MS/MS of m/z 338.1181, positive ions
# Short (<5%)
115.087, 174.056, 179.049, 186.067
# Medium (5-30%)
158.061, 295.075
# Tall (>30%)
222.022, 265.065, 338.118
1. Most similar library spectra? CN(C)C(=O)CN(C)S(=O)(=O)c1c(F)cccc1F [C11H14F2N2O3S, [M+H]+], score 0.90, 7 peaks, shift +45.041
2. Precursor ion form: [M+H]+
3. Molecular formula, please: C15H19N3O4S
4. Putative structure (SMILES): c1(C)nc(-c2ccc(S(=O)(=O)N(C)CC(=O)N(C)C)cc2)co1
5. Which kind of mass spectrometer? Bruker timsTOF Pro 2
6. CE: 20 eV
7. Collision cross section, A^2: 180.9
